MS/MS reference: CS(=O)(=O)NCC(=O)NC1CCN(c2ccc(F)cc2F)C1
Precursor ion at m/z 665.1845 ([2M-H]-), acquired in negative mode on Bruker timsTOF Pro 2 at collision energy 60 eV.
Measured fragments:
strong (>30%): 254.111 [C12H14F2N3O-]
medium (5-30%): 78.986 [CH3O2S-] 177.084 [C10H10FN2-]
weak (<5%): 63.963 [O2S-]
CCS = 241.3
